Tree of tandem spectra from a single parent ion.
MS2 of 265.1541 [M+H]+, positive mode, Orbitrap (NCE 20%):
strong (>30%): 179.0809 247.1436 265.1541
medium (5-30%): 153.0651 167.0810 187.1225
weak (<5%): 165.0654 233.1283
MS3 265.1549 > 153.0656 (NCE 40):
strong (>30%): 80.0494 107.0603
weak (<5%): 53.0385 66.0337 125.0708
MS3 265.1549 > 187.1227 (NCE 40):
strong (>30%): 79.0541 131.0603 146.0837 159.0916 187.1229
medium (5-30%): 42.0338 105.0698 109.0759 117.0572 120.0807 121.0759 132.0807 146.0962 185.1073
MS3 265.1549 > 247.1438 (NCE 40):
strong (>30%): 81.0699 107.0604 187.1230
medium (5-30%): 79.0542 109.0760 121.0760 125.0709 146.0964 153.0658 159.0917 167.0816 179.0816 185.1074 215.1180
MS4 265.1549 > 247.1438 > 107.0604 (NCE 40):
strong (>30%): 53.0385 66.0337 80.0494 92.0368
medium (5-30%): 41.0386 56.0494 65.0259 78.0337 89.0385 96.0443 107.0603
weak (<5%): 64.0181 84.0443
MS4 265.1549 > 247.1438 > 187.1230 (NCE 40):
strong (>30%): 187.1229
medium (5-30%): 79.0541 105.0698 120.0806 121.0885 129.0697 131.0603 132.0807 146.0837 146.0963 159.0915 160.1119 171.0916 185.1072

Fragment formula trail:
C14H21N2O3+ -(C7H12O)-> C7H9N2O2+
C14H21N2O3+ -(C2H6O3)-> C12H15N2+
C14H21N2O3+ -(H2O)-> C14H19N2O2+ -(C8H12O2)-> C6H7N2+
C14H21N2O3+ -(H2O)-> C14H19N2O2+ -(C2H4O2)-> C12H15N2+
- Assigned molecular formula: C14H20N2O3
- Proposed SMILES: COC(=O)c1cccc(N(C)CC2CCCC2O)n1
